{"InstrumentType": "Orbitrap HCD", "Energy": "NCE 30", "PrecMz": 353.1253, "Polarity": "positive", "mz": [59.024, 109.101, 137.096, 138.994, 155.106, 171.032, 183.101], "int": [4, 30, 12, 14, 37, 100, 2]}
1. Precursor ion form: [M+H]+
2. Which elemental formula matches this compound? C17H21ClN2O4
3. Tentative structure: CC1(C(=O)O)CCC(C(=O)NNC(=O)c2ccccc2Cl)C1(C)C
